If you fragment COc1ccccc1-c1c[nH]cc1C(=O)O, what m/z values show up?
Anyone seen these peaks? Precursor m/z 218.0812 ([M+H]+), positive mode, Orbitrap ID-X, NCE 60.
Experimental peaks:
<peaks>
102.046(27%)
115.054(14%)
129.057(16%)
130.041(11%)
130.065(11%)
142.041(29%)
157.052(27%)
185.047(100%)
</peaks>
